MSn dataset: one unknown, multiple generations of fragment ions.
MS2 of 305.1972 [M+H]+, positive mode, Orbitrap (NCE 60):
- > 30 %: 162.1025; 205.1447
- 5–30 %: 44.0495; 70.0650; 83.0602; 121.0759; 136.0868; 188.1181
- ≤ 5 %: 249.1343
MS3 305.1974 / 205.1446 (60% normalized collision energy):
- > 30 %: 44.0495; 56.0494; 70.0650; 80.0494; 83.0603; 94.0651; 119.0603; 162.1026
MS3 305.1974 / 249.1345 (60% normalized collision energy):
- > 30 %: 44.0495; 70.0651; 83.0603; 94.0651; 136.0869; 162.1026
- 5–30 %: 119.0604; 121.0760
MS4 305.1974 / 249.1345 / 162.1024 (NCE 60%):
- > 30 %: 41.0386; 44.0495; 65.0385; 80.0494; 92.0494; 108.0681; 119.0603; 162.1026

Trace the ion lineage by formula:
C16H25N4O2+, minus C5H8O2 gives C11H17N4+
C16H25N4O2+, minus C4H8 gives C12H17N4O2+, minus C3H5NO2 gives C9H12N3+
Neutral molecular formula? C16H24N4O2
What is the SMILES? CC(C)(C)OC(=O)N1CCN(c2ccc(C3CC3)nn2)CC1
Name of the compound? Tert-butyl 4-(6-cyclopropylpyridazin-3-yl)piperazine-1-carboxylate
